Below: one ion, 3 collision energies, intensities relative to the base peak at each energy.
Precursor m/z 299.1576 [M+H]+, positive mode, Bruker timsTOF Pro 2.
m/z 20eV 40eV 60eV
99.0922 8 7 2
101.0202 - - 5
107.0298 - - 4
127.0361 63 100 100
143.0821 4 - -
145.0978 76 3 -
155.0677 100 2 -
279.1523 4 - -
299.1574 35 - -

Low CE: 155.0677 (C9H9F2+) most intense. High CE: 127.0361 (C7H5F2+) most intense.
1. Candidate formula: C15H20F2N2O2
2. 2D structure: CCC(c1ccc(F)cc1F)N1CCN(CC(=O)O)CC1
